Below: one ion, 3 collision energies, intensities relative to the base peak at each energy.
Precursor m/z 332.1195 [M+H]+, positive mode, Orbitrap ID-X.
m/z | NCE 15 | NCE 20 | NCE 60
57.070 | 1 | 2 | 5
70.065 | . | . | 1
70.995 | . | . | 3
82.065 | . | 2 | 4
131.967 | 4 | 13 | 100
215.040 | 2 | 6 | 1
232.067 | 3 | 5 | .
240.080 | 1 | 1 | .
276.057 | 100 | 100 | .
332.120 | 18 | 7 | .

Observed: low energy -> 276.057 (C10H15ClN3O2S+) base peak; high energy -> 131.967 (C4H3ClNS+) base peak.
Propose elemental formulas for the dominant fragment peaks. 276.057 C10H15ClN3O2S+; 131.967 C4H3ClNS+
Which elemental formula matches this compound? C14H22ClN3O2S
Output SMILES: CC(C)(C)OC(=O)NC1CCN(Cc2cnc(Cl)s2)CC1
